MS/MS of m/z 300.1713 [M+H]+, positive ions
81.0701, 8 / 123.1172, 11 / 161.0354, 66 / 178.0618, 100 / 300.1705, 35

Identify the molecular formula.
C17H21N3O2
Identify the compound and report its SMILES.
O=C(NC1C2CCCC1CCC2)c1n[nH]c2ccc(O)cc12
MS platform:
Bruker timsTOF Pro 2
Which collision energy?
20 eV
Collision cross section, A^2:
172.7
